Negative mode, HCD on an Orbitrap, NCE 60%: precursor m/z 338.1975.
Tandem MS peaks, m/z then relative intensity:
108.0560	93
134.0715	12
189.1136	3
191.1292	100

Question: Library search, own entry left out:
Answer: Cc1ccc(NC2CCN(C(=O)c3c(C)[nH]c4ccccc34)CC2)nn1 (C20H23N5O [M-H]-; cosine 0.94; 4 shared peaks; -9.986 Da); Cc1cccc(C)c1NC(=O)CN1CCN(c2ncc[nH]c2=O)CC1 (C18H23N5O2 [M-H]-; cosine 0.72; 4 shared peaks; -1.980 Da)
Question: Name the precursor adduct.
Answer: [M-H]-
Question: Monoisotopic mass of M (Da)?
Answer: 339.2059
Question: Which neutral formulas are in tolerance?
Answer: C14H25F4N5 (+0.5 ppm), C19H33NS2 (-2.0 ppm), C19H25N5O (-3.3 ppm); 11 CHNOPSFCl formulas within 5 ppm
Question: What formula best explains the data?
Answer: C19H25N5O
Question: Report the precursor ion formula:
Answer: C19H24N5O-
Question: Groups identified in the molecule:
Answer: urea; benzene ring; piperidine; pyrimidine
Question: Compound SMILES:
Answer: Cc1cc(NC2CCN(C(=O)Nc3ccc(C)c(C)c3)CC2)ncn1
